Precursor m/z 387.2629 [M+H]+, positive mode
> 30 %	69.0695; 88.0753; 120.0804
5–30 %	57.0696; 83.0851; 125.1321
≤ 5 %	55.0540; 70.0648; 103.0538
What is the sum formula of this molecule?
C23H34N2O3
Fragmentation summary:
120.0804 C8H10N+; 88.0753 C4H10NO+; 69.0695 C5H9+
Which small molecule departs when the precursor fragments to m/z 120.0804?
C15H25NO3
Rings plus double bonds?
8
Give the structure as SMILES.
CC(C)C1CCC(C(=O)NC(Cc2ccccc2)C(=O)N2CCOCC2)CC1
Instrument:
Orbitrap ID-X
Energy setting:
NCE 60
